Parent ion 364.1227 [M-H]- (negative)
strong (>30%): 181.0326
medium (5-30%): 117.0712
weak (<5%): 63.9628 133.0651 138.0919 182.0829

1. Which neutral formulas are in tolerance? C18H23NO5S (+0.8 ppm), C17H21FN3O3P (-1.3 ppm), C14H23NO10 (-6.1 ppm), C18H24ClN3OS (-7.9 ppm), C14H24F5NS2 (+8.1 ppm); 89 CHNOPSFCl formulas within 10 ppm
2. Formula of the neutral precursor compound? C18H23NO5S
3. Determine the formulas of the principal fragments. 182.0829 C9H12NO3-, 181.0326 C9H9O2S-, 138.0919 C8H12NO-, 117.0712 C9H9-, 63.9628 O2S-
4. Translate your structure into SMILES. O=C(O)C1CCCN(C(=O)CCS(=O)(=O)c2ccc3c(c2)CCC3)C1
5. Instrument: Bruker timsTOF Pro 2
6. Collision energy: 40 eV
7. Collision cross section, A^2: 179.8
